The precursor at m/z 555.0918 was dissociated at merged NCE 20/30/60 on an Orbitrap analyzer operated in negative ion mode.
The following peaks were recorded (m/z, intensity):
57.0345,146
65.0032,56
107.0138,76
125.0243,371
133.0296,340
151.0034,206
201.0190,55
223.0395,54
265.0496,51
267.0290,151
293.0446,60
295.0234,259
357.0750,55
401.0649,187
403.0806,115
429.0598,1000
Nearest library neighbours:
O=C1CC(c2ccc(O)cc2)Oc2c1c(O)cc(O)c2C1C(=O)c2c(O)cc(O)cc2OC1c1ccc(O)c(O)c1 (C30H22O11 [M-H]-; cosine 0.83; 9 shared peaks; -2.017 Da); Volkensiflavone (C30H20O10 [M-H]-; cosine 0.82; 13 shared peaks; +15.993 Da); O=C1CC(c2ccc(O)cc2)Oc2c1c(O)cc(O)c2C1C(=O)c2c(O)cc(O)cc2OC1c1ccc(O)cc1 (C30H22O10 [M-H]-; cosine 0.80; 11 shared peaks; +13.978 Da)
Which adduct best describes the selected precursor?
[M-H]-
Molecular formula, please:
C30H20O11
Exercise: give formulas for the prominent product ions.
429.0598 C24H13O8-; 133.0296 C8H5O2-; 125.0243 C6H5O3-
Ontology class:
Phenylpropanoids and polyketides > Flavonoids > Biflavonoids and polyflavonoids
Any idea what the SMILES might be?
O=C1c2c(O)cc(O)cc2OC(c2ccc(O)c(O)c2)C1c1c(O)cc(O)c2c(=O)cc(-c3ccc(O)cc3)oc12
Identify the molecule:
3'-Hydroxy-Volkensiflavon
List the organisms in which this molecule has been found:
Garcinia nervosa
